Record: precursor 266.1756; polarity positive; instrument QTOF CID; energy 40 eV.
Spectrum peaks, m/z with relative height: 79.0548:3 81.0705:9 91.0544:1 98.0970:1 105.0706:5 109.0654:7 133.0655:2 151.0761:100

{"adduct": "[M+H]+", "precursor_ion": "C15H24NO3+", "fragments": "151.0761 C9H11O2+; 109.0654 C7H9O+; 81.0705 C6H9+", "formula": "C15H23NO3", "groups": "amide, alcohol, furan", "smiles": "Cc1oc(C(C)C)cc1C(=O)N(C)CC1(O)CCC1"}
